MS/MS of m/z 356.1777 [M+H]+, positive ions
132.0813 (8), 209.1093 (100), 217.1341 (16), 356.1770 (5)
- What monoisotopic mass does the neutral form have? 355.1696
- Molecular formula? C20H22FN3O2
- Assign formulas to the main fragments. 209.1093 C11H14FN2O+; 132.0813 C9H10N+
- SMILES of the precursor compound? CC(C(=O)N1CCc2ccccc21)N(C)CC(=O)Nc1cccc(F)c1
- Instrument: Bruker timsTOF Pro 2
- Collision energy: 20 eV
- CCS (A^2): 189.7
